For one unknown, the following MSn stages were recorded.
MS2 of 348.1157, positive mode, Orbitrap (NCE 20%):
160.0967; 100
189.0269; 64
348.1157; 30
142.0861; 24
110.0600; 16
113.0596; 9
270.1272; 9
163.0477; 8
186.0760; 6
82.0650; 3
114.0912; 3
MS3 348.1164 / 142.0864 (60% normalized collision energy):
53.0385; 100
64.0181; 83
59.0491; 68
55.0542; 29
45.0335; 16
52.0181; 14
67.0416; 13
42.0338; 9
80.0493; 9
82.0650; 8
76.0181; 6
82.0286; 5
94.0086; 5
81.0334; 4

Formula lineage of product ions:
C14H17F3N3O4+, minus C7H5F3N2O2 gives C7H12NO2+
Precursor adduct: [M+H]+
Formula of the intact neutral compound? C14H16F3N3O4
SMILES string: N1(C(=O)Nc2ccc(C(F)(F)F)nc2)CCC(COC)(C(=O)O)C1
